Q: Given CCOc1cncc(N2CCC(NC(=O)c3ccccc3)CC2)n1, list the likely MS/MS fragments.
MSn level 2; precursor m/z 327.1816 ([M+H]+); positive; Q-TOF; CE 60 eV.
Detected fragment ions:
strong (>30%): 77.0393 105.0340 124.0511
medium (5-30%): 82.0658 95.0245 96.0561 150.0667 178.0983
Ion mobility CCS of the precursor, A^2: 185.9
